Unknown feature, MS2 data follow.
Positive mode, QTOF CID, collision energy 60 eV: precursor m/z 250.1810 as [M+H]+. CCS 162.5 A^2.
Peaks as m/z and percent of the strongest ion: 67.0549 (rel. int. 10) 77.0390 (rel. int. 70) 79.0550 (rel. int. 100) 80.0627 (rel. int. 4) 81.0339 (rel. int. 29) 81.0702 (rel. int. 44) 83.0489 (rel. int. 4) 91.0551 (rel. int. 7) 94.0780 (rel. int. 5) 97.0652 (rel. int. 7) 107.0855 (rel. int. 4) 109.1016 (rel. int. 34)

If [M+H]+ is correct, the neutral compound is 250.1810 - 1.0073 = 249.1737 Da.
The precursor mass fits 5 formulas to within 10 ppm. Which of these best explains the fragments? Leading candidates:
C8H23N7S +0.6 ppm, 34%
C12H24FNO3 -1.2 ppm, 0%
C15H23NO2 +3.4 ppm, 100%
C10H24ClN5 +6.8 ppm, 0%
C8H20FN7O +9.6 ppm, 34%
Given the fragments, C15H23NO2 is the most plausible formula (+3.4 ppm; RDBE 5).
Can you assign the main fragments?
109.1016 C8H13+, loss of C7H11NO2
81.0702 C6H9+, loss of C9H15NO2
81.0339 C5H5O+, loss of C10H19NO
79.0550 C6H7+, loss of C9H17NO2
77.0390 C6H5+, loss of C9H19NO2
Fragments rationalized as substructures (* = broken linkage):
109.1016 *CC1CC2CCC1C2
81.0702 *CC1CCC(*)C1
81.0339 *CC1CCC(*)O1
79.0550 *CC1CCC(*)C1
Confirmed: O=C(NCC1CC2CCC1C2)C1CC2CCC1O2 (C15H23NO2).
